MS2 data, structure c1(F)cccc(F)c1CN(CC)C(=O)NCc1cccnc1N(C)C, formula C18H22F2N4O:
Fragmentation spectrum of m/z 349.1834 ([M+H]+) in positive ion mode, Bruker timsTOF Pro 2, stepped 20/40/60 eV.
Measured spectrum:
abundant [above 30% of base peak]: [92.0506 / 123.0927 / 127.0363 / 135.0927 / 178.0985]
less abundant [5-30%]: [172.0942 / 349.1847]
low abundance [below 5%]: [108.0693 / 198.0734]
Ion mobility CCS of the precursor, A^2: 179.9
